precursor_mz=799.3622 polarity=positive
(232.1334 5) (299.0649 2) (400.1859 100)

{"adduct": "[2M+H]+", "formula": "C19H24F3N3O3", "precursor_ion": "C38H49F6N6O6+", "fragments": "232.1334 C14H18NO2+", "rdbe": "8", "groups": "amide, lactam, benzene ring, trifluoromethyl", "smiles": "CCCN(CCC)C(=O)c1cccc(C(=O)N2CC(=O)N(CC(F)(F)F)C2)c1", "instrument": "Bruker timsTOF Pro 2", "collision_energy": "40 eV", "ccs": "268.6"}
